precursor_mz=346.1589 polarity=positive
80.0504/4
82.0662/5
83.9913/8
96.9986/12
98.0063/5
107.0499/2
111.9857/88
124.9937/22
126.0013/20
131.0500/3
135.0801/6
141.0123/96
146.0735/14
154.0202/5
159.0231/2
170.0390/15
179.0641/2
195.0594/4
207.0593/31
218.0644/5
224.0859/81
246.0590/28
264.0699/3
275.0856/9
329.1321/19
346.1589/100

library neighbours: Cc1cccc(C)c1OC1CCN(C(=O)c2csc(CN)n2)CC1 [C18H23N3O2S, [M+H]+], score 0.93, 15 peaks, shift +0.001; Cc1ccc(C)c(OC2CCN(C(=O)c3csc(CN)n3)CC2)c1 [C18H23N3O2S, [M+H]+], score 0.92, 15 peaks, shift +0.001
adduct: [M+H]+
candidate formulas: C16H17F2N7 (+0.8 ppm), C18H23N3O2S (+1.5 ppm), C10H28ClN7S2 (-5.8 ppm), C15H24ClF4NO (+9.8 ppm); 58 CHNOPSFCl formulas within 10 ppm
formula: C18H23N3O2S
smiles: Cc1ccc(OC2CCN(C(=O)c3csc(CN)n3)CC2)cc1C
instrument: Bruker timsTOF Pro 2
collision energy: stepped 20/40/60 eV
ccs: 189.4
